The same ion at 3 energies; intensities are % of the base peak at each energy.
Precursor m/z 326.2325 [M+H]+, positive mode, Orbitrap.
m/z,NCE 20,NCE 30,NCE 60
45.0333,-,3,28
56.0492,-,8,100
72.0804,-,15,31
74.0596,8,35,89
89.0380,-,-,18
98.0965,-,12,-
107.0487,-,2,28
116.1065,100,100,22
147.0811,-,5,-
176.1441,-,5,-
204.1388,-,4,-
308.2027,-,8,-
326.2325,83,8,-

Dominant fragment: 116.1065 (C6H14NO+) at low energy, 56.0492 (C3H6N+) at high energy.
Fragments: 116.1065 C6H14NO+; 107.0487 C7H7O+; 98.0965 C6H12N+; 89.0380 C7H5+; 74.0596 C3H8NO+; 72.0804 C4H10N+; 56.0492 C3H6N+; 45.0333 C2H5O+
Formula: C18H31NO4
Class: Benzylethers
Smiles: CC(C)NCC(O)COc1ccc(COCCOC(C)C)cc1
Name: Bisoprolol
